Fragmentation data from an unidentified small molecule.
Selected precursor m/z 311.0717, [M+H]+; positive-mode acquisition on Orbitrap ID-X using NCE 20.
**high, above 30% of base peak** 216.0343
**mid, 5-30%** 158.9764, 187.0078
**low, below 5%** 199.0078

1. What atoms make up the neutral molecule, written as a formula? C15H16Cl2N2O
2. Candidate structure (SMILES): CC(CNCc1ccc(Cl)c(Cl)c1)Oc1ccccn1
